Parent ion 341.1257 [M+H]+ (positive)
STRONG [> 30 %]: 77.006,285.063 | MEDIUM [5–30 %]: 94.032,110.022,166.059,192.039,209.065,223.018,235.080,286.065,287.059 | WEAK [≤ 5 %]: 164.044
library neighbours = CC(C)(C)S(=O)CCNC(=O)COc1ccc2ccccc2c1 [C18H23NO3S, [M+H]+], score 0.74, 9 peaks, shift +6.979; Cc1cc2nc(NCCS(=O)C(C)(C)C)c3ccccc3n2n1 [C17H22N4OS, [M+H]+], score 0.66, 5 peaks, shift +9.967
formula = C12H19F3N4O2S
precursor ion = C12H20F3N4O2S+
rdbe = 4
groups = urea, pyrazole, trifluoromethyl
smiles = CC(C)(C)S(=O)CCNC(=O)Nc1cnn(CC(F)(F)F)c1
name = 3-[2-(2-methylpropane-2-sulfinyl)ethyl]-1-[1-(2,2,2-trifluoroethyl)-1H-pyrazol-4-yl]urea
instrument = Bruker timsTOF Pro 2
collision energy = stepped 20/40/60 eV
ccs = 176.3
